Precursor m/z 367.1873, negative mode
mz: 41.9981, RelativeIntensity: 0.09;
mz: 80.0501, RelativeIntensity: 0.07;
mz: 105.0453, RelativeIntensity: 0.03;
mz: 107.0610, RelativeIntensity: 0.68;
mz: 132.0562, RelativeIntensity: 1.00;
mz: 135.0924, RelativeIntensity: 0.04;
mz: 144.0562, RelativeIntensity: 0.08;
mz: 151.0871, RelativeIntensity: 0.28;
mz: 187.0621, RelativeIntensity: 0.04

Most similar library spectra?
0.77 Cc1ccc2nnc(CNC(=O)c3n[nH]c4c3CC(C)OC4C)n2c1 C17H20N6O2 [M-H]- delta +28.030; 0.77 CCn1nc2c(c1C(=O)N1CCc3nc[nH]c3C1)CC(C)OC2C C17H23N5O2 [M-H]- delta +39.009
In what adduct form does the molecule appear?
[M-H]-
Which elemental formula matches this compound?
C19H24N6O2
Structure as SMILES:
CCn1nc2c(c1C(=O)NCc1nnc3ccc(C)cn13)CC(C)OC2C
Instrument:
Orbitrap ID-X
Which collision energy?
NCE 60
